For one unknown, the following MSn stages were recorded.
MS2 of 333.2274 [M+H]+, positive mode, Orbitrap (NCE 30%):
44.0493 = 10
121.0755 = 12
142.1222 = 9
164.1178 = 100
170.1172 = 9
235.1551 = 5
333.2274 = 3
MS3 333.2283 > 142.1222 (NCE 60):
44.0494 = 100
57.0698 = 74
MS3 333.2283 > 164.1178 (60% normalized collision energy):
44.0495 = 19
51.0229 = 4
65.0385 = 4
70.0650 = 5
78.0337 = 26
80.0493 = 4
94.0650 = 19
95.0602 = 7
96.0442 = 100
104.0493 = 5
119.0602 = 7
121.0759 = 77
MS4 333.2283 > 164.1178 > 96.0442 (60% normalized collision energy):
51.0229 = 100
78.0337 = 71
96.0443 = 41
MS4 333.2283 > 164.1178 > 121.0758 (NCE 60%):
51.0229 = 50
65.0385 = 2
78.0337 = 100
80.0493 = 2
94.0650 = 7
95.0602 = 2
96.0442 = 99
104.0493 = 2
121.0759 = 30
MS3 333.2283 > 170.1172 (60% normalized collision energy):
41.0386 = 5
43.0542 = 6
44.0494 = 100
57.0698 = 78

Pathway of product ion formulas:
C18H29N4O2+ -(C10H13N3O)-> C8H16NO+
C18H29N4O2+ -(C9H15NO2)-> C9H14N3+ -(C2H5N)-> C7H9N2+
C18H29N4O2+ -(C9H13N3)-> C9H16NO2+
{"formula": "C18H28N4O2", "name": "3,3-DIMETHYL-N-{1-OXO-1-[4-(PYRIDIN-2-YL)PIPERAZIN-1-YL]PROPAN-2-YL}BUTANAMIDE", "smiles": "CC(NC(=O)CC(C)(C)C)C(=O)N1CCN(c2ccccn2)CC1"}
